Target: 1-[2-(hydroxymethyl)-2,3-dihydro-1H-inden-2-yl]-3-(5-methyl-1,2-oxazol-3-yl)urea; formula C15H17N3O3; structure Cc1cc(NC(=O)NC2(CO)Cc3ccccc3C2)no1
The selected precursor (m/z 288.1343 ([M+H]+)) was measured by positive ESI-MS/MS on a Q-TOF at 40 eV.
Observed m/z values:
69.993 34
72.044 67 C3H6NO+
83.024 29 C3H3N2O+
91.054 68 C7H7+
99.056 586 C4H7N2O+
115.054 114 C9H7+
117.070 762 C9H9+
119.086 39 C9H11+
125.035 464 C5H5N2O2+
127.055 105 C10H7+
128.062 279 C10H8+
129.070 999 C10H9+
142.062 106 C5H8N3O2+
146.096 28 C10H12N+
